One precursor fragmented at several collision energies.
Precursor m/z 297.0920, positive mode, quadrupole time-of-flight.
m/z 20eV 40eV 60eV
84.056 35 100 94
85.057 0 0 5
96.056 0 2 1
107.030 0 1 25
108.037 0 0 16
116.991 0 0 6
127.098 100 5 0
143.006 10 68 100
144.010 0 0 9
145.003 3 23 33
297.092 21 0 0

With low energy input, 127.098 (C5H11N4+) is the prominent product ion; with high energy input, 143.006 (C7H5ClF+) is.
1. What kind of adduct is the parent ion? [M+H]+
2. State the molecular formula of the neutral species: C13H14ClFN4O
3. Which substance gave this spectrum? 2-(2-chloro-6-fluorophenyl)-N-methyl-N-[(1-methyl-1H-1,2,4-triazol-5-yl)methyl]acetamide
4. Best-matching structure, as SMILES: Cn1ncnc1CN(C)C(=O)Cc1c(F)cccc1Cl
